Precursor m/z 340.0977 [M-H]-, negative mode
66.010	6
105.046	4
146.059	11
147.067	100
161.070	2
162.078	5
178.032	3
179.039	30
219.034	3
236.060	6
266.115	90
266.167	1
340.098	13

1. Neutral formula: C15H15N7OS
2. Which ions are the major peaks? 179.039 C7H7N4S-; 147.067 C7H7N4-; 146.059 C7H6N4-
3. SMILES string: Cc1cc(C)n2nc(SCC(=O)NN=Cc3cccnc3)nc2n1
4. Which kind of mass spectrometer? Orbitrap ID-X
5. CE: merged NCE 20/30/60
